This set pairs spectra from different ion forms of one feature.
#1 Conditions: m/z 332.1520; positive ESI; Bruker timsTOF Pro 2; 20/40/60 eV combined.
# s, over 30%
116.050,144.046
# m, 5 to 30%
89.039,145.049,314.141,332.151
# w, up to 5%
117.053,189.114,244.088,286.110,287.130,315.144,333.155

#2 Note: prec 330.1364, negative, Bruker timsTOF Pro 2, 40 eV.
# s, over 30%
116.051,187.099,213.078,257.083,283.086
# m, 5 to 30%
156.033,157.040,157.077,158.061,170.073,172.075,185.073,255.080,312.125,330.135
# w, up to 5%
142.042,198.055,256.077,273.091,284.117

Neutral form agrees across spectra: 331.1447 from 332.1520 as [M+H]+; 331.1437 from 330.1364 as [M-H]-.
Question: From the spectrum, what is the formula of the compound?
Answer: C19H17N5O
Question: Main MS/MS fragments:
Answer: from the [M-H]- precursor, 312.125 C19H14N5-; 257.083 C16H9N4-; 213.078 C11H9N4O-; 187.099 C10H11N4-; 116.051 C8H6N-
Question: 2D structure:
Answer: CCc1n[nH]c(-c2ccccc2NC(=O)c2ccc(CC#N)cc2)n1
